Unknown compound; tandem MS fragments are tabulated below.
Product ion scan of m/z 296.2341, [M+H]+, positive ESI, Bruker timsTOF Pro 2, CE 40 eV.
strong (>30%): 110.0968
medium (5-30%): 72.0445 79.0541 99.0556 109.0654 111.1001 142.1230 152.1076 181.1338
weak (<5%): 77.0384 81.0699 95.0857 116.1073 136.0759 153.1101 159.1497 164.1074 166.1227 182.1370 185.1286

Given [M+H]+, one obtains M = 296.2341 - 1.0073 = 295.2268 Da.
Q: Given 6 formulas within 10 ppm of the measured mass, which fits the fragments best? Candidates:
C9H29N9S +0.5 ppm, 0%
C13H30FN3O3 -1.0 ppm, 2%
C16H29N3O2 +2.9 ppm, 93%
C11H30ClN7 +5.8 ppm, 3%
C9H26FN9O +8.1 ppm, 23%
Formula C16H29N3O2 matches the most product ion signal (+2.9 ppm, 4 rings plus double bonds).
Here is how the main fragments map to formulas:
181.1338 C10H17N2O+, loss of C6H13NO
152.1076 C9H14NO+, loss of C7H16N2O
142.1230 C8H16NO+, loss of C8H14N2O
110.0968 C7H12N+, loss of C9H18N2O2
72.0445 C3H6NO+, loss of C13H24N2O
Which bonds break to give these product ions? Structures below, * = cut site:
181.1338 *CCNC(=O)C1NCC12CCCC2
142.1230 *CCN1CCOC(C)(C)C1
110.0968 *C1NCC12CCCC2
72.0445 *CCNC(*)=O
Our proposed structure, CC1(C)CN(CCNC(=O)C2NCC23CCCC3)CCO1, matches the formula C16H29N3O2.
